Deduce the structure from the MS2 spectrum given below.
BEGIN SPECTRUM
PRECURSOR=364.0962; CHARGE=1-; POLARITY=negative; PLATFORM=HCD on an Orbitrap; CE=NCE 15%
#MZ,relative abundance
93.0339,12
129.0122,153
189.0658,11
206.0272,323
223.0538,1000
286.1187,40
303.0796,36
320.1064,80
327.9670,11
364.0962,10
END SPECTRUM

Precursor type [M-H]-; M(neutral) = 364.0962 + 1.0073 = 365.1035 Da.
Mass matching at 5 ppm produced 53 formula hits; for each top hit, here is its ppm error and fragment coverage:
C10H20N7O4PS -0.1 ppm, 92%
C11H20ClN7O3S -0.6 ppm, 94%
C14H21F2N3O2S2 -2.3 ppm, 99%
C16H19N3O5S -2.9 ppm, 99%
C14H18F3N3O3S +3.8 ppm, 90%
Tie-break: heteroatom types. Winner C16H19N3O5S (-2.9 ppm, RDBE 9); runner-up C14H21F2N3O2S2 needs more element kinds.
Major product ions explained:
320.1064 C15H18N3O3S-, loss of carbon dioxide (CO2)
303.0796 C15H15N2O3S-, loss of CH3NO2
286.1187 C15H16N3O3-, loss of CH2O2S
223.0538 C10H11N2O2S-, loss of C6H7NO3
206.0272 C10H8NO2S-, loss of C6H10N2O3
129.0122 C4H5N2OS-, loss of C12H13NO4
These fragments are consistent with amoxicillin, C16H19N3O5S (CC1(C)SC2C(NC(=O)C(N)c3ccc(O)cc3)C(=O)N2C1C(=O)O).
Isomeric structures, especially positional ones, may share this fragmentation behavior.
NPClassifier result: Amino acids and Peptides; β-lactams; Penicillins
Reported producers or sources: Podophyllum peltatum, Arundo donax
